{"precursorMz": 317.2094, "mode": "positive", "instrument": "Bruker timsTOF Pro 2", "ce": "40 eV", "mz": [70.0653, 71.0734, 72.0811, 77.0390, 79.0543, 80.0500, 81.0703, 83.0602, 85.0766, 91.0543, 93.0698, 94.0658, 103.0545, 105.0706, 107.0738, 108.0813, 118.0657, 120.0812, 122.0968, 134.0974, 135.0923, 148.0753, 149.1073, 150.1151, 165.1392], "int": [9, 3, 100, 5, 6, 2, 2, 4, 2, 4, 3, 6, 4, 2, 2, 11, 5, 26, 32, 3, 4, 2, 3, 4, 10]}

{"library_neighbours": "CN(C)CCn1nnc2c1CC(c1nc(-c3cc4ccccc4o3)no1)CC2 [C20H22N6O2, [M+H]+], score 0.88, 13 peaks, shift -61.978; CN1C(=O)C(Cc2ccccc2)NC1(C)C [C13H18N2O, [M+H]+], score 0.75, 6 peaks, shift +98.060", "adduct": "[M+H]+", "neutral_mass": "316.2012", "formula": "C16H24N6O", "fragments": "150.1151 C9H14N2+, 135.0923 C8H11N2+, 83.0602 C4H7N2+, 72.0811 C4H10N+, 70.0653 C4H8N+", "smiles": "CC1(c2noc(C3CCc4nnn(CCN(C)C)c4C3)n2)CC1"}
